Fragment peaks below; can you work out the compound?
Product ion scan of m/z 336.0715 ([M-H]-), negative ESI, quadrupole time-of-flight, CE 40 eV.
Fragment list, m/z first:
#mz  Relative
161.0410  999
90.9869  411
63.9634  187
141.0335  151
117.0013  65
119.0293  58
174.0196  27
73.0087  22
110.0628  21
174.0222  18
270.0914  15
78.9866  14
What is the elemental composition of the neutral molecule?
C16H16FNO4S
2D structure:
c1(-c2ccc(C(=O)NCC3CCS(=O)(=O)C3)o2)ccc(F)cc1
